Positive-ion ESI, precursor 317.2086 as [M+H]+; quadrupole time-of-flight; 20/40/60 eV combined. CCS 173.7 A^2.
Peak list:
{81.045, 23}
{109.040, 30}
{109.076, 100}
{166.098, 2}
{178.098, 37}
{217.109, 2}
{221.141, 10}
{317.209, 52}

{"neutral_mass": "316.2012", "precursor_ion": "C16H25N6O+", "fragments": "178.098 C9H12N3O+; 109.076 C6H9N2+; 109.040 C5H5N2O+", "formula": "C16H24N6O", "rdbe": "8", "groups": "amide, tertiary amine, imidazole, pyrazole", "smiles": "CCn1ccnc1CN1CCCN(C(=O)c2ccnn2C)CC1"}
